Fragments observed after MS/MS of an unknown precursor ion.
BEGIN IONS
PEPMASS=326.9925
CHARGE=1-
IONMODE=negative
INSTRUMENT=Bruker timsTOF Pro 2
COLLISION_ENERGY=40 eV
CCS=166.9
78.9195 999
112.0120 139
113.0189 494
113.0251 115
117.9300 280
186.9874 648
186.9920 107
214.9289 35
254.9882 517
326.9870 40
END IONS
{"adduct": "[M-H]-", "formula": "C11H13BrN4OS", "smiles": "Cc1cnc(NC(=O)c2[nH]nc(C(C)C)c2Br)s1", "name": "4-bromo-N-(5-methyl-1,3-thiazol-2-yl)-3-(propan-2-yl)-1H-pyrazole-5-carboxamide"}
